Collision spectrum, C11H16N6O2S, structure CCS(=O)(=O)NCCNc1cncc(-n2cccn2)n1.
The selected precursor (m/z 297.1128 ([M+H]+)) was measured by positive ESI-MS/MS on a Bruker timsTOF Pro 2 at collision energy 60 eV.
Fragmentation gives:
mz,intensity,formula
67.030,24,C3H3N2+
68.038,31,C3H4N2+
80.037,50,C4H4N2+
80.051,21,
91.031,28,C2H7N2S+
93.044,20,C5H5N2+
93.048,64,C2H9N2S+
104.053,22,
106.040,63,C5H4N3+
108.058,30,
118.042,100,
120.057,47,C6H6N3+
135.067,24,C6H7N4+
147.068,68,C7H7N4+
161.083,21,
174.078,47,C8H8N5+
CCS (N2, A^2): 160.3
